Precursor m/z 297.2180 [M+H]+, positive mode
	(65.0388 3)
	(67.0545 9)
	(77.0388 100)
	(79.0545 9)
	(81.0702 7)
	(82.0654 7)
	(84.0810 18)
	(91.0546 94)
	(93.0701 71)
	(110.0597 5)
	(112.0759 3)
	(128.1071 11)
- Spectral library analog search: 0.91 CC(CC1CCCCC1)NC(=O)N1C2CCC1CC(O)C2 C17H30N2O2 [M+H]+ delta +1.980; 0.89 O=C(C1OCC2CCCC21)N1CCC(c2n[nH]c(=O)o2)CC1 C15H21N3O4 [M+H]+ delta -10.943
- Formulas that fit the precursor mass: C16H28N2O3 (+2.5 ppm), C16H28F4 (-6.7 ppm), C16H31ClF2 (+8.4 ppm), C11H26F2N6O (-9.8 ppm); 11 CHNOPSFCl formulas within 10 ppm
- Which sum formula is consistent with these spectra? C16H28N2O3
- Give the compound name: N-[2-(3-ethoxycyclobutyl)ethyl]-3-hydroxy-8-azabicyclo[3.2.1]octane-8-carboxamide
- Connectivity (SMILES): CCOC1CC(CCNC(=O)N2C3CCC2CC(O)C3)C1
- Instrument: Bruker timsTOF Pro 2
- Energy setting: 60 eV
- CCS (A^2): 172.6
